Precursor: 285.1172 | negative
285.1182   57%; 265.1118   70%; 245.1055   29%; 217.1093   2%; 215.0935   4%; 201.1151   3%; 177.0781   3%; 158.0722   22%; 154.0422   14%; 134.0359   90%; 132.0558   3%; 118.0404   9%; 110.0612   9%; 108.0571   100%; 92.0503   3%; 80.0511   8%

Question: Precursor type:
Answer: [M-H]-
Question: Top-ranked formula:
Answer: C12H16F2N4O2
Question: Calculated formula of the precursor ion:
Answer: C12H15F2N4O2-
Question: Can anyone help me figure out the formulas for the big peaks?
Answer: 265.1118 C12H14FN4O2-, 134.0359 C6H4N3O-, 108.0571 C5H6N3-
Question: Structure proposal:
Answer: Cc1nnccc1NC(=O)N1CCOCC1CC(F)F
Question: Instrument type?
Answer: Bruker timsTOF Pro 2
Question: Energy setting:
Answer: stepped 20/40/60 eV
Question: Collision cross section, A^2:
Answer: 162.4
